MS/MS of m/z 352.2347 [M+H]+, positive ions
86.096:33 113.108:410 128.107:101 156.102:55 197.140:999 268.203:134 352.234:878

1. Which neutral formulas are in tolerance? C17H29N5O3 (+1.1 ppm), C12H30ClN9O (+3.5 ppm), C17H32ClF2N3 (+6.1 ppm), C15H28F3N5O (+8.1 ppm), C17H34FNO3S (+8.8 ppm); 16 CHNOPSFCl formulas within 10 ppm
2. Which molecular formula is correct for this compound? C17H29N5O3
3. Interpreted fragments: 268.203 C14H26N3O2+, 197.140 C9H17N4O+, 113.108 C6H13N2+
4. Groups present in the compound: amide, tertiary amine
5. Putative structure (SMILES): CC(=O)NC(CC(C)C)C(=O)N1CCCN(Cc2noc(C)n2)CC1
6. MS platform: Bruker timsTOF Pro 2
7. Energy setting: 20 eV
8. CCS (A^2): 184.8
